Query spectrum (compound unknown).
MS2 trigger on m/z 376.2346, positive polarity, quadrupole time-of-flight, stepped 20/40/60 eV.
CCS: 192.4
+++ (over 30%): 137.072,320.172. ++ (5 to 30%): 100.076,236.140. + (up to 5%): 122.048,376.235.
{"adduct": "[M+H]+", "formula": "C19H29N5O3", "smiles": "COC1CC(c2nnc(C)o2)N(C(=O)c2cc(C(C)C)n(C(C)(C)C)n2)C1"}
